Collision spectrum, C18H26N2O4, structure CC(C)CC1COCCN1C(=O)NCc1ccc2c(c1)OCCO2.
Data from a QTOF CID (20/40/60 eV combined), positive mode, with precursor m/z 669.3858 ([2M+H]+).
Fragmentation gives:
144.139	6	C8H18NO+
149.060	17	C9H9O2+
170.120	35
335.195	100	C18H27N2O4+
Collision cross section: 259.0
